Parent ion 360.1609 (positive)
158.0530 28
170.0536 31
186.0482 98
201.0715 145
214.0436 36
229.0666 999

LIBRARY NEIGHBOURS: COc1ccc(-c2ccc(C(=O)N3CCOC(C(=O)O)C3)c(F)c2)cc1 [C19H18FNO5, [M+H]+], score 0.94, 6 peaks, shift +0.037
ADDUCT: [M+H]+
FORMULA: C20H22FNO4
PRECURSOR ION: C20H23FNO4+
FRAGMENTS: 229.0666 C14H10FO2+; 201.0715 C13H10FO+; 186.0482 C12H7FO+
SMILES: COCC1CN(C(=O)c2ccc(-c3ccc(OC)cc3)cc2F)CCO1
INSTRUMENT: Bruker timsTOF Pro 2
COLLISION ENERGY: 40 eV
CCS: 188.0
